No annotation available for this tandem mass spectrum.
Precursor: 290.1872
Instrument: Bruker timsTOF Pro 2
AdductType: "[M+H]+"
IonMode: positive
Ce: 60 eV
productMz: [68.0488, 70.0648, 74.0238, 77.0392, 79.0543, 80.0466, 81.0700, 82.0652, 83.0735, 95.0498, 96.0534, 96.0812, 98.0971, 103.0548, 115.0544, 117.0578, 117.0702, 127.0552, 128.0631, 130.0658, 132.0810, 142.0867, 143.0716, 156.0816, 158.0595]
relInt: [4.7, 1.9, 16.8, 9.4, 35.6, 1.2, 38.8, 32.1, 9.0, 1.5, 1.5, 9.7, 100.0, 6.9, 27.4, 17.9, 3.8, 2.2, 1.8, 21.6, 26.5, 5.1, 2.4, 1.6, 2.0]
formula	C16H23N3O2
smiles	C1(N)c2ccccc2CC1NC(=O)N1CCC(C)(O)CC1
